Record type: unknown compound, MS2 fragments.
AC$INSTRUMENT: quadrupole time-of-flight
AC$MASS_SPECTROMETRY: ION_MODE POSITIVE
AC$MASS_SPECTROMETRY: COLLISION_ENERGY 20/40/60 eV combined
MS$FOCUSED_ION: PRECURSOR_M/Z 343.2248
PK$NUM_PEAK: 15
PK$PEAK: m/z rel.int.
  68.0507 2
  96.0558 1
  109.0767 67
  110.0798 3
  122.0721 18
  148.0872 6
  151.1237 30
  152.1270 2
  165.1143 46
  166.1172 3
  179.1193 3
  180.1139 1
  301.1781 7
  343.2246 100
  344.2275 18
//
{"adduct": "[M+H]+", "formula": "C18H26N6O", "name": "2-[3,5-dimethyl-1-(propan-2-yl)-1H-pyrazol-4-yl]-1-[4-(pyridazin-3-yl)piperazin-1-yl]ethan-1-one", "smiles": "Cc1nn(C(C)C)c(C)c1CC(=O)N1CCN(c2cccnn2)CC1"}
